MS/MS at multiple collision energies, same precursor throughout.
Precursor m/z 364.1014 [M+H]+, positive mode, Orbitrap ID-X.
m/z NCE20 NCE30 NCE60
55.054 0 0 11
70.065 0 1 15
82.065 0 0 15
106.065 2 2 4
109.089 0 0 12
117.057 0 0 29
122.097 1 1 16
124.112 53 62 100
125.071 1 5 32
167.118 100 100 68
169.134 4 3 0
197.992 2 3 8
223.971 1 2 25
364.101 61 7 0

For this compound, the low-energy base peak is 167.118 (C9H15N2O+) and the high-energy base peak is 124.112 (C8H14N+).
formula: C17H22BrN3O
smiles: CC1CN(C2CC2)CC1NC(=O)N1Cc2ccc(Br)cc2C1
